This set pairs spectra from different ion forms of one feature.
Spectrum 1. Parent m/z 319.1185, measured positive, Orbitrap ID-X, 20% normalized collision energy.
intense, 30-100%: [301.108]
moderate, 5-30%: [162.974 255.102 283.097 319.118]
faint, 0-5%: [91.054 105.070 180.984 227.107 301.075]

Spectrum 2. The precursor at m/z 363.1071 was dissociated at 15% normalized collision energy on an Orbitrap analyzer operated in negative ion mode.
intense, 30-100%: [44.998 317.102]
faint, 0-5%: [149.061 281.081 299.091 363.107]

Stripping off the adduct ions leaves 318.1112 from 319.1185 as [M+H]+, 318.1089 from 363.1071 as [M+HCOO]-.
formula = C17H18O6
fragments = from the [M+H]+ precursor, 301.108 C17H17O5+; 283.097 C17H15O4+; 255.102 C16H15O3+
smiles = C1(O)c2oc(CCc3ccccc3)cc(=O)c2C(O)C(O)C1O
name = Agarotetrol
